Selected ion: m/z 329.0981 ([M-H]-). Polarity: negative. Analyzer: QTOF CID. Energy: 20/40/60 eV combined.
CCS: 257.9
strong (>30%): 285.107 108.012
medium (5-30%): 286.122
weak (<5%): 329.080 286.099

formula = C14H19FN2O4S
smiles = CCNS(=O)(=O)C1CCN(C(C(=O)O)c2ccccc2F)C1
